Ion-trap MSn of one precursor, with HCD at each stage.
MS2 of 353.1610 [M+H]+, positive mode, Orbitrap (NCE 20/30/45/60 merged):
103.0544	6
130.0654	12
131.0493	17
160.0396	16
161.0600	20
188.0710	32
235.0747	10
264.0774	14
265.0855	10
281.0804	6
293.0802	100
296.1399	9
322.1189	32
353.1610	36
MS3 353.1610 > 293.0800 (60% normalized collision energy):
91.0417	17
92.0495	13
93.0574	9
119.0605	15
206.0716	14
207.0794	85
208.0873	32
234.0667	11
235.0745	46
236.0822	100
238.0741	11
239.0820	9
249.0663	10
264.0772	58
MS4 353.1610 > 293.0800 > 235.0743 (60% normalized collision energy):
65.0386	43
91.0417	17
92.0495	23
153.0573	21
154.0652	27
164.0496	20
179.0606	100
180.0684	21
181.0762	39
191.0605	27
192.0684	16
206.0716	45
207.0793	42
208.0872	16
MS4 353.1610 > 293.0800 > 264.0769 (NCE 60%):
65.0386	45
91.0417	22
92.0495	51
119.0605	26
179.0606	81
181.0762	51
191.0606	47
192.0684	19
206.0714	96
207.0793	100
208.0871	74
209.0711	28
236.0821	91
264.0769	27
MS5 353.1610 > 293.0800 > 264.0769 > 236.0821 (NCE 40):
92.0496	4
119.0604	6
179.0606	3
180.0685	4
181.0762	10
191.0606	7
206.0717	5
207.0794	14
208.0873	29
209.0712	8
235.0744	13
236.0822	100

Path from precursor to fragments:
C19H21N4O3+ -(C3H10N)-> C16H11N3O3+ -(CHO)-> C15H10N3O2+ -(CO)-> C14H10N3O+
FORMULA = C19H20N4O3
CLASS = Organoheterocyclic compounds > Benzodiazepines
SMILES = CNC(=O)N1N=C(c2ccc(N)cc2)c2cc3c(cc2CC1C)OCO3
